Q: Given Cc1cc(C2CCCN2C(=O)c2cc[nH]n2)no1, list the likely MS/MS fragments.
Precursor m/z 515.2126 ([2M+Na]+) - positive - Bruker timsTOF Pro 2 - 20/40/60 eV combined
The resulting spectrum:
INTENSE [30-100%]: 269.1011 [C12H14N4NaO2+]. MODERATE [5-30%]: 70.0653 [C4H8N+] 164.0814 [C8H10N3O+]. FAINT [0-5%]: 95.0242 [C4H3N2O+].
